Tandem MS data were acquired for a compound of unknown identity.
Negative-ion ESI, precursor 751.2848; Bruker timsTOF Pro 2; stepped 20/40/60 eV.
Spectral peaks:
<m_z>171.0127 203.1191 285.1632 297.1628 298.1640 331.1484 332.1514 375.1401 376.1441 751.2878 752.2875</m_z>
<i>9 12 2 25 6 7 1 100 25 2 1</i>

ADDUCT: [2M-H]-
FORMULA: C19H24N2O4S
SMILES: C1CCCC1NC(=O)c1ccc(NC(=O)CC2(C(=O)O)CCSC2)cc1
NAME: 3-({[4-(cyclopentylcarbamoyl)phenyl]carbamoyl}methyl)thiolane-3-carboxylic acid
